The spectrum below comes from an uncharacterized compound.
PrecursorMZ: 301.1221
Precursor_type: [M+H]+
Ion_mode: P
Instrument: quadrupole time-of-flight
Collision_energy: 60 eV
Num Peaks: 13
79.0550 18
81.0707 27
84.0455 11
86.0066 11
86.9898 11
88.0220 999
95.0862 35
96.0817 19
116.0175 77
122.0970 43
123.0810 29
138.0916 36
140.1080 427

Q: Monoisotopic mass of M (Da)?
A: 300.1144
Q: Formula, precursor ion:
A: C13H21N2O4S+
Q: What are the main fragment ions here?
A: 140.1080 C8H14NO+, 138.0916 C8H12NO+, 122.0970 C8H12N+, 116.0175 C4H6NOS+, 88.0220 C3H6NS+
Q: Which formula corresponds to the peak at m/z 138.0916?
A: C8H12NO+
Q: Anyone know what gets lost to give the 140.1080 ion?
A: C5H7NO3S
Q: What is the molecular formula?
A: C13H20N2O4S
Q: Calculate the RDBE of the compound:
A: 5
Q: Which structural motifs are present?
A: carboxylic acid; amide; lactam; thioether; piperidine
Q: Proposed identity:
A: 3-{1-[2-(4-oxo-1,3-thiazolidin-3-yl)acetyl]piperidin-2-yl}propanoic acid
Q: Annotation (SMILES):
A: C1SCN(CC(=O)N2CCCCC2CCC(=O)O)C1=O
